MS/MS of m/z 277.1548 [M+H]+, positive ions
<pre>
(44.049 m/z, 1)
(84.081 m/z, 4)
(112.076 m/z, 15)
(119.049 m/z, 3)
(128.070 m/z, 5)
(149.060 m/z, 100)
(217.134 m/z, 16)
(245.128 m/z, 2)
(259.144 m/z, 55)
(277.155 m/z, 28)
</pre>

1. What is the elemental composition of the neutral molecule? C15H20N2O3
2. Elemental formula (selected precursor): C15H21N2O3+
3. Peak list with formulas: 259.144 C15H19N2O2+, 217.134 C13H17N2O+, 149.060 C9H9O2+
4. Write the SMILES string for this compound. COCc1cccc(C(=O)NC2CCCN(C)C2=O)c1
5. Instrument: Orbitrap ID-X
6. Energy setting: NCE 20
